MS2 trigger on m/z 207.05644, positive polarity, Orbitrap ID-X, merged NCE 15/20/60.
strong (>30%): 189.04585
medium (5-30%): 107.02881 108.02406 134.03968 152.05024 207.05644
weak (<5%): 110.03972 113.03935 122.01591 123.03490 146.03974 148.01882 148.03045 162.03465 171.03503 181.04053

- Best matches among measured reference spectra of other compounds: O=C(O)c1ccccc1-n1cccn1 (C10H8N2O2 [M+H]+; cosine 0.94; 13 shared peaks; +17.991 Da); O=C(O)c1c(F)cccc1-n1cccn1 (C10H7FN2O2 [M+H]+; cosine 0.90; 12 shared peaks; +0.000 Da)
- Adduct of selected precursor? [M+H]+
- Monoisotopic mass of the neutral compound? 206.0492
- Neutral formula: C10H7FN2O2
- 2D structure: c1cnn(-c2ccc(F)cc2C(=O)O)c1
- Compound: 5-FLUORO-2-(1H-PYRAZOL-1-YL)BENZOIC ACID
